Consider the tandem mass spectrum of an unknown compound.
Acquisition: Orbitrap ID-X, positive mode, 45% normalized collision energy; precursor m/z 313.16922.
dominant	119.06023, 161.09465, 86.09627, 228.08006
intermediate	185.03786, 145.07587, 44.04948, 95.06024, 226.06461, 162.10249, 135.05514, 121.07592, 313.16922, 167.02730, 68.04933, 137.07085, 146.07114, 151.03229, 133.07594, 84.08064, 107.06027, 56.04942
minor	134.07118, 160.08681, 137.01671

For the [M+H]+ case the neutral comes to 313.16922 - 1.0073 = 312.1619 Da.
Searched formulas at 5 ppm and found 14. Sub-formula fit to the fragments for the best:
C14H24N4O2S -0.2 ppm, 100%
C12H18F2N8 -1.0 ppm, 90%
C22H20N2 -2.3 ppm, 54%
Annotation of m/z 167.02730 as C7H7N2OS+ requires C14H24N4O2S; C12H18F2N8 cannot supply it.
Of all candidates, C14H24N4O2S explains the product ions best (-0.2 ppm, RDBE 5).
Product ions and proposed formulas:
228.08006 C9H14N3O2S+, loss of C5H11N
226.06461 C9H12N3O2S+, loss of C5H13N
185.03786 C7H9N2O2S+, loss of C7H16N2
162.10249 C9H12N3+, loss of C5H13NO2S
161.09465 C9H11N3+, loss of C5H14NO2S
145.07587 C9H9N2+, loss of C5H16N2O2S
119.06023 C7H7N2+, loss of C7H18N2O2S
86.09627 C5H12N+, loss of C9H13N3O2S
44.04948 C2H6N+, loss of C12H19N3O2S
Cleaved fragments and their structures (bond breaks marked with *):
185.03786 *c1ncccc1S(=O)(=O)NCC
162.10249 *c1cccnc1N1CCN(*)CC1
161.09465 *c1cccnc1N1CCN(*)CC1
Conclusion: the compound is CCNS(=O)(=O)c1cccnc1N1CCN(C(C)C)CC1, formula C14H24N4O2S.
